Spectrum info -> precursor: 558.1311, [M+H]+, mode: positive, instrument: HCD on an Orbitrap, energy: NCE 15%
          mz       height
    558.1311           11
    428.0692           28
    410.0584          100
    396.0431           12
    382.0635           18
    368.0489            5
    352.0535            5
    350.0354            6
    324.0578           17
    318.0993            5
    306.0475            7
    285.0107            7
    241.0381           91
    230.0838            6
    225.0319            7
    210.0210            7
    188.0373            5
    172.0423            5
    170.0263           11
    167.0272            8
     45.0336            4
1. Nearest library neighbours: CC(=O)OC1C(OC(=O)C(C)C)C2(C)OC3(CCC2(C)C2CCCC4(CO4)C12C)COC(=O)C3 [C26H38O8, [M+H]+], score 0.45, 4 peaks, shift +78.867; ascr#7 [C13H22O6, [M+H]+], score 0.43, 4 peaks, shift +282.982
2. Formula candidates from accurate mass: C26H20F4N5O3P (-0.3 ppm), C20H32Cl2F3NO7S (+1.7 ppm), C21H27N5O9S2 (-2.1 ppm), C17H29ClN7O8PS (+2.5 ppm), C15H30F6N3O6PS2 (+3.7 ppm); 322 CHNOPSFCl formulas within 5 ppm
3. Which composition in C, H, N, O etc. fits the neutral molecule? C21H27N5O9S2
4. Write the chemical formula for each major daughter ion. 428.0692 C15H18N5O6S2+, 410.0584 C15H16N5O5S2+, 382.0635 C14H16N5O4S2+
5. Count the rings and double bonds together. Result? 11
6. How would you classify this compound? Organoheterocyclic compounds > Lactams > Beta lactams
7. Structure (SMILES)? O=C(OC(C)OC(=O)OC(C)C)C1=C(COC)CSC2C(NC(=O)C(=NOC)c3csc(N)n3)C(=O)N12
8. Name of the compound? cefpodoxime proxetil
